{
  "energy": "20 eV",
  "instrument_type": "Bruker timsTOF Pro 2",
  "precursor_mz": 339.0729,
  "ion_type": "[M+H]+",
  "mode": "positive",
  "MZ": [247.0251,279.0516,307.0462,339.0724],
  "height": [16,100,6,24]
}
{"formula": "C13H14ClF3N2O3", "precursor_ion": "C13H15ClF3N2O3+", "fragments": "307.0462 C12H11ClF3N2O2+; 279.0516 C11H11ClF3N2O+; 247.0251 C10H7ClF3N2+", "neutral_losses": "CH4O (methanol) to 307.0462", "rdbe": "6", "groups": "ester, methoxy, pyridine, pyrrolidine, trifluoromethyl, aryl chloride", "smiles": "COC(=O)C1CC(OC)CN1c1ncc(C(F)(F)F)cc1Cl", "name": "methyl 1-[3-chloro-5-(trifluoromethyl)pyridin-2-yl]-4-methoxypyrrolidine-2-carboxylate"}
